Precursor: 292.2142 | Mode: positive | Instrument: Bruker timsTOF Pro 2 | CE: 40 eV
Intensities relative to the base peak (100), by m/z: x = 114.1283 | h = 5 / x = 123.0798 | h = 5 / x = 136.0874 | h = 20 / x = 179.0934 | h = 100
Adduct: [M+H]+
Candidate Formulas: C13H30N3O2P (-2.2 ppm), C14H30ClN3O (-2.8 ppm), C15H25N5O (+3.5 ppm), C12H29N5OS (-8.1 ppm); 7 CHNOPSFCl formulas within 10 ppm
Formula: C15H25N5O
Fragments: 179.0934 C8H11N4O+; 136.0874 C7H10N3+; 123.0798 C8H11O+; 114.1283 C7H16N+
Groups: urea; long alkyl chain
Smiles: O=C(NCCc1nnc2n1CCC2)N1CCCCCCC1
